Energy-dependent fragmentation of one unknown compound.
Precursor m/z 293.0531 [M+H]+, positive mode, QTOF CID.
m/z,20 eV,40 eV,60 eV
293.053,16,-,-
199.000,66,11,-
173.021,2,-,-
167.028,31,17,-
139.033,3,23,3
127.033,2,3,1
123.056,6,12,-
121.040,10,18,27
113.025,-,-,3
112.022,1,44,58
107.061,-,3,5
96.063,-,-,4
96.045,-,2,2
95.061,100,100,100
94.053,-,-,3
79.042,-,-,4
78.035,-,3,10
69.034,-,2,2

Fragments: 199.000 C7H7N2OS2+, 167.028 C7H7N2OS+, 139.033 C6H7N2S+, 123.056 C6H7N2O+, 121.040 C6H5N2O+, 95.061 C5H7N2+
Formula: C12H12N4OS2
Smiles: O=C(CSc1nnc(C2CC2)s1)Nc1ccncc1
Name: 2-[(5-cyclopropyl-1,3,4-thiadiazol-2-yl)sulfanyl]-N-(pyridin-4-yl)acetamide
